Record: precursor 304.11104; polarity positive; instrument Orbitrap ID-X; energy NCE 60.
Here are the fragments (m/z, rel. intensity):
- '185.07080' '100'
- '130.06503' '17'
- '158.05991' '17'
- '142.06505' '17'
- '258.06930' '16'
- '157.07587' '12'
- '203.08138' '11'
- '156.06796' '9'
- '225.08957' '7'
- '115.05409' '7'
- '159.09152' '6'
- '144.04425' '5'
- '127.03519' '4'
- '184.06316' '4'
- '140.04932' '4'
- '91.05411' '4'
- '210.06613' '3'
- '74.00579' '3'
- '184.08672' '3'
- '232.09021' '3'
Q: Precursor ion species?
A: [M+H]+
Q: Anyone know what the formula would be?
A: C15H17N3O2S
Q: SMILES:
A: CCOC(=O)c1cnc(SC)nc1Nc1ccccc1C
